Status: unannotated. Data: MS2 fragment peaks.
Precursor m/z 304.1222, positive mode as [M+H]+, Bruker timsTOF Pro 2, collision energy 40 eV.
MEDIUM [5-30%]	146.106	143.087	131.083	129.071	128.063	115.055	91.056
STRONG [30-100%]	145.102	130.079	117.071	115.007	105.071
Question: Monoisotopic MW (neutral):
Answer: 303.1138
Question: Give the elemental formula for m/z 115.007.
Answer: C4H4ClN2+
Question: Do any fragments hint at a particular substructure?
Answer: 91.056 = benzyl/tropylium
Question: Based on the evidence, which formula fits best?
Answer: C16H18ClN3O
Question: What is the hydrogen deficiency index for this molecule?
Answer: 9
Question: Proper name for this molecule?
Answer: 2-(4-chloro-1H-pyrazol-1-yl)-1-[2-(3-methylphenyl)pyrrolidin-1-yl]ethan-1-one
Question: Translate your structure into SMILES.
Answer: Cc1cccc(C2CCCN2C(=O)Cn2cc(Cl)cn2)c1
